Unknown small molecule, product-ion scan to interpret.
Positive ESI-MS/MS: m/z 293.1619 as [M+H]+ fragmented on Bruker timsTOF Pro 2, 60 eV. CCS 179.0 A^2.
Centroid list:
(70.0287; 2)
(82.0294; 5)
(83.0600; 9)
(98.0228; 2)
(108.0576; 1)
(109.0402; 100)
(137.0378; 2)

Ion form [M+H]+; neutral M computed as 293.1619 - 1.0073 = 292.1546.
Q: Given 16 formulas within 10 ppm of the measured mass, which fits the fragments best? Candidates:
C11H21FN4O4 -0.2 ppm, 99%
C14H20N4O3 +3.7 ppm, 99%
C8H21N8O2P +7.2 ppm, 100%
C9H18F2N8O -8.7 ppm, 100%
On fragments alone C14H20N4O3 and C8H21N8O2P are a draw. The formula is C14H20N4O3 (+3.7 ppm, RDBE 7).
Observed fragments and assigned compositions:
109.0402 C5H5N2O+, loss of C9H16N2O2
83.0600 C4H7N2+, loss of C10H14N2O3
82.0294 C4H4NO+, loss of C10H17N3O2
The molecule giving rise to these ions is Cc1c(C(=O)NC2CC(=O)NC2=O)cnn1CCC(C)C (C14H20N4O3).
